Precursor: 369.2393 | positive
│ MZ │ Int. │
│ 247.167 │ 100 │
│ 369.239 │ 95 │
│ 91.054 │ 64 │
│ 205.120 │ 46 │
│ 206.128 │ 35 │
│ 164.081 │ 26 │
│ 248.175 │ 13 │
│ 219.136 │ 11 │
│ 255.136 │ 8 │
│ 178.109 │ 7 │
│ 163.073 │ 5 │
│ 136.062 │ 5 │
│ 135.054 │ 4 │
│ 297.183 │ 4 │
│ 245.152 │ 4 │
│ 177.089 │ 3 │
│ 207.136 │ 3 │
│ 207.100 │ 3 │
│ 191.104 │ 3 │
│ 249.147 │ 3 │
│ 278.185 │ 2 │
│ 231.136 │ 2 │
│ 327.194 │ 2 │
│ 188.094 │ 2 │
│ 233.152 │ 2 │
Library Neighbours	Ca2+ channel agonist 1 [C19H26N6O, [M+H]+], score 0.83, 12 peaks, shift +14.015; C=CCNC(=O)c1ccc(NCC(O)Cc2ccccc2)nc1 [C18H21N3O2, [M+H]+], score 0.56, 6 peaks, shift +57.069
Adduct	[M+H]+
Neutral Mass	368.2325
Formula	C20H28N6O
Fragments	297.183 C16H21N6+, 255.136 C13H15N6+, 247.167 C12H19N6+, 219.136 C10H15N6+, 205.120 C9H13N6+, 178.109 C8H12N5+, 136.062 C5H6N5+, 91.054 C7H7+
Class	Organoheterocyclic compounds > Imidazopyrimidines > Purines and purine derivatives
Groups	alcohol, benzene ring, imidazole, pyrimidine
Name	Aftin-4
Smiles	CCC(CO)Nc1nc(N(C)Cc2ccccc2)c2ncn(C(C)C)c2n1
Instrument	Orbitrap ID-X
Collision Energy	NCE 20/45/60 merged
